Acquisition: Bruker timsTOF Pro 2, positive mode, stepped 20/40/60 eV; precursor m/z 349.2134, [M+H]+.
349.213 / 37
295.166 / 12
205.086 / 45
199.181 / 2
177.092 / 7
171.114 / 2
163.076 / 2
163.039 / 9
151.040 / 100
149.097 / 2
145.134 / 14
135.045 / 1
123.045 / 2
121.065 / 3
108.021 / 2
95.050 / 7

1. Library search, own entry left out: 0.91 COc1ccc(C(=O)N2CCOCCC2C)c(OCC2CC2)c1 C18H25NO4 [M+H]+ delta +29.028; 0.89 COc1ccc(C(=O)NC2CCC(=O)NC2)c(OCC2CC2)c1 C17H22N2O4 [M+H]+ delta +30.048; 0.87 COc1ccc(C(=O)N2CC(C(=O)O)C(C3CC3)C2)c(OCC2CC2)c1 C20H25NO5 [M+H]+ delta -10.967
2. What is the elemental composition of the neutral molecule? C19H28N2O4
3. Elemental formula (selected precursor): C19H29N2O4+
4. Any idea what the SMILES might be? COc1ccc(C(=O)N2CCOC(CN(C)C)C2)c(OCC2CC2)c1
